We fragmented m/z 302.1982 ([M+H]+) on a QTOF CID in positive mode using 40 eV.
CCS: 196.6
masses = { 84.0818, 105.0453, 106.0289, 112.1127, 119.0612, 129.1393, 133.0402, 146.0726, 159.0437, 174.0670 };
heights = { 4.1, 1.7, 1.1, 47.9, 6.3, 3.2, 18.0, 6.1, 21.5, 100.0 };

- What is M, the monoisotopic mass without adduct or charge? 301.1903
- The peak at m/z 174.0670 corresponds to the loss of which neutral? C7H16N2
- Notable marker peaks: 84.0818 = tetrahydropyridinium (piperidine type)
- What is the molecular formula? C16H23N5O
- Rings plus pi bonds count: 8
- Identify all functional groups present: amide, tertiary amine, piperidine, pyrazole
- Compound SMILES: CCN1CCCC(NC(=O)c2c[nH]cc2-c2cnn(C)c2)C1
